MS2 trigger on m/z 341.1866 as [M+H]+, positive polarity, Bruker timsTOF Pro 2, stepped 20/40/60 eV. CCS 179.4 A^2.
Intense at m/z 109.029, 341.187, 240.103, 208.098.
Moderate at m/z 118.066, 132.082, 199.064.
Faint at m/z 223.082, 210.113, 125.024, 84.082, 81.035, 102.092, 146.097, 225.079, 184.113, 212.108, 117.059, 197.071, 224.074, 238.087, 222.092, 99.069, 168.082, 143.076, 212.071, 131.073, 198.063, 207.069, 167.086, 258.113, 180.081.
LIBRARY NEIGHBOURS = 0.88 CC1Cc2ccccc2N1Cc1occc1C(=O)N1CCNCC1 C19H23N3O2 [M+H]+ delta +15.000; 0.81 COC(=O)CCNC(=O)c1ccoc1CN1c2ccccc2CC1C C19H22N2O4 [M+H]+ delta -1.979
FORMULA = C20H24N2O3
PRECURSOR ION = C20H25N2O3+
RDBE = 10
NAME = (3S)-1-{2-[(2-methyl-2,3-dihydro-1H-indol-1-yl)methyl]furan-3-carbonyl}piperidin-3-ol
SMILES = CC1Cc2ccccc2N1Cc1occc1C(=O)N1CCCC(O)C1
